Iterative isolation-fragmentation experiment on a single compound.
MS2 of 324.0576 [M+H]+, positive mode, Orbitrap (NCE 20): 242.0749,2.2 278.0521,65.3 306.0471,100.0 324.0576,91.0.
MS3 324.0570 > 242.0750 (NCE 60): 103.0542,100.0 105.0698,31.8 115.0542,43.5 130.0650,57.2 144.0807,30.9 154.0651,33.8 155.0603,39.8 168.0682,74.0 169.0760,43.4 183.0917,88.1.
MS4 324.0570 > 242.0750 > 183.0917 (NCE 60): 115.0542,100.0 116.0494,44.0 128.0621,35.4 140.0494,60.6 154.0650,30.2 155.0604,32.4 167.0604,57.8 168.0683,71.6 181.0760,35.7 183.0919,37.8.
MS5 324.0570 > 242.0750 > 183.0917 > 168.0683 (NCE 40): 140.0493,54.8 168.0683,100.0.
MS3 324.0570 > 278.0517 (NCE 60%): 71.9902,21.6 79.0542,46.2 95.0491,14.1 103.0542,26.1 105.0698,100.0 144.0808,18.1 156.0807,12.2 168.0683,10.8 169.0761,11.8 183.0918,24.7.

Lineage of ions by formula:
C14H15ClN3O2S+ -(CH3ClO2)-> C13H12N3S+ -(CHNS)-> C12H11N2+ -(CH3)-> C11H8N2+
C14H15ClN3O2S+ -(CH2O2)-> C13H13ClN3S+
{"formula": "C14H14ClN3O2S", "smiles": "Cc1cccc(Nc2cc(Cl)nc(SCC(=O)O)n2)c1C", "name": "Pirinixic acid"}
